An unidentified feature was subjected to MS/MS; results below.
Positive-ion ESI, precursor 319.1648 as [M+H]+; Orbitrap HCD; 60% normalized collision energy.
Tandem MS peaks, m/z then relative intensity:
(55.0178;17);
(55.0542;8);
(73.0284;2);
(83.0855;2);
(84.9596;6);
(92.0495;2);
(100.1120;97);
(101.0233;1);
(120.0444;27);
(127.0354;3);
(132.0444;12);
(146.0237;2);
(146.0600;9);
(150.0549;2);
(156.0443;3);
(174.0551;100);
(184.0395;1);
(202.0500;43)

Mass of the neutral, [M+H]+ basis: 319.1648 - 1.0073 = 318.1575 Da
19 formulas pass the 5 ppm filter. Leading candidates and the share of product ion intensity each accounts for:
C17H22N2O4 -1.4 ppm, 97%
C8H24FN6O4P -1.7 ppm, 78%
C9H24ClFN6O3 -2.3 ppm, 71%
C10H19FN8O3 +3.5 ppm, 60%
Given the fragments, C17H22N2O4 is the most plausible formula (-1.4 ppm; RDBE 8).
Taking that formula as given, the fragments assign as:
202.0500 C11H8NO3+, loss of C6H15NO
174.0551 C10H8NO2+, loss of C7H15NO2
120.0444 C7H6NO+, loss of C10H17NO3
100.1120 C6H14N+, loss of C11H9NO4
55.0178 C3H3O+, loss of C14H20N2O3
Bond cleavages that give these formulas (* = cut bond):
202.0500 *C(=O)CCC(=O)Nc1ccccc1C(*)=O
100.1120 *N1CCCCCC1
Spectrum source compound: C(=O)(CCC(=O)O)Nc1ccccc1C(=O)N1CCCCCC1, C17H22N2O4.
